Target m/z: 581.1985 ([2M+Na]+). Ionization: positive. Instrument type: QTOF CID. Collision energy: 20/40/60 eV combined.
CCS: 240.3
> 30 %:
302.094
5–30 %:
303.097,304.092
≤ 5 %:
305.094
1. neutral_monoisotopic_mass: 279.1041
2. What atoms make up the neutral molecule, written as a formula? C13H17N3O2S
3. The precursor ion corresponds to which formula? C26H34N6NaO4S2+
